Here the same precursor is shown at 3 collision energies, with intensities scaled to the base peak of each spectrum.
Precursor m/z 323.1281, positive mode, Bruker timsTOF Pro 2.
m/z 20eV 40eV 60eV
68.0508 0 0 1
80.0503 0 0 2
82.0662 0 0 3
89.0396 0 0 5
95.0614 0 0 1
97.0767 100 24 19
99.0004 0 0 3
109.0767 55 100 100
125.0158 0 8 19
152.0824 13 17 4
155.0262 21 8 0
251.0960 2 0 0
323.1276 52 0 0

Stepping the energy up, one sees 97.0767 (C5H9N2+) lose its lead to 109.0767 (C6H9N2+).
Q: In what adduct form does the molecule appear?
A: [M+H]+
Q: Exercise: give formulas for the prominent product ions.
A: 155.0262 C8H8ClO+; 152.0824 C7H10N3O+; 125.0158 C7H6Cl+; 109.0767 C6H9N2+; 97.0767 C5H9N2+
Q: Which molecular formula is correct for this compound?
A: C15H19ClN4O2
Q: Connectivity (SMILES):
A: COc1cc(Cl)ccc1CNC(=O)NCc1cnn(C)c1C
